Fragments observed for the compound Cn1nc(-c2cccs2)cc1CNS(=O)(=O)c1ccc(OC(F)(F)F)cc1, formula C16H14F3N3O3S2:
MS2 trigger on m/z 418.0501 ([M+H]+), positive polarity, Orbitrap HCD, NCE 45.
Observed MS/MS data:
mz <- c(164.0402, 165.0480, 177.0481, 178.0435, 189.0269, 192.0590, 224.9830, 418.0494)
intensity <- c(2, 41, 100, 4, 7, 29, 15, 5)
